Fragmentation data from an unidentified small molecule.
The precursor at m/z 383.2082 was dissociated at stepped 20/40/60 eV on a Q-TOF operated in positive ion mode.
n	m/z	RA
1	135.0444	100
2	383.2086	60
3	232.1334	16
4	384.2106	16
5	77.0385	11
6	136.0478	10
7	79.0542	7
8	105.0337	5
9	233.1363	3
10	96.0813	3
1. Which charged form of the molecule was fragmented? [M+H]+
2. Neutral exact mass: 382.2005
3. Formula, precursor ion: C21H27N4O3+
4. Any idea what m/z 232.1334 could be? C14H18NO2+
5. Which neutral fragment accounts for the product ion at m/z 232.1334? C7H9N3O
6. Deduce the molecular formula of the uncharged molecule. C21H26N4O3
7. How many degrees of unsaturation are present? 11
8. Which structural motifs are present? amide, tertiary amine, benzene ring, pyrimidine
9. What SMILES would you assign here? CC(=O)N(Cc1cncnc1)C1CCCN(Cc2cccc3c2OCO3)CC1
